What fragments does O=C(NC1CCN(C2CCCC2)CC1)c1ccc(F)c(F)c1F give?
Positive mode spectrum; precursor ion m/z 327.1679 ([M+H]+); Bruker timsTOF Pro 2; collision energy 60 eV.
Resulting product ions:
67.055 34
69.071 61
82.066 85
84.082 443
96.082 24
131.011 112
152.144 85
159.006 999
Collision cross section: 174.4
